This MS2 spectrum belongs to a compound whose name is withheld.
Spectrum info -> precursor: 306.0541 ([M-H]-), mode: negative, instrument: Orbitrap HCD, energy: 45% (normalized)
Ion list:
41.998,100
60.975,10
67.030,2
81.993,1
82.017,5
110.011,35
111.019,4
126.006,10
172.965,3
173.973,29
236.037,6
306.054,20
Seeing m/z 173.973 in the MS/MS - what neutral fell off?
C9H10N
Which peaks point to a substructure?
41.998 = cyanate
Candidate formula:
C13H13N3O4S
Count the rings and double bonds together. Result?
9
Groups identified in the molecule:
sulfonamide, benzene ring, pyrimidine
Candidate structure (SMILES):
c1ccc2c(c1)CN(S(=O)(=O)c1c[nH]c(=O)[nH]c1=O)CC2
